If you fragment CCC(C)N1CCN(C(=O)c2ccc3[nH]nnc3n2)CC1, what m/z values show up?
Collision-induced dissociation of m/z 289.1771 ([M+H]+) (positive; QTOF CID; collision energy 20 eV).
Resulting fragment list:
87.092 ... 56
100.112 ... 52
119.024 ... 235
143.155 ... 187
162.067 ... 259
177.114 ... 47
188.083 ... 39
190.073 ... 114
205.109 ... 264
216.090 ... 21
218.129 ... 83
233.115 ... 150
261.172 ... 954
289.178 ... 999
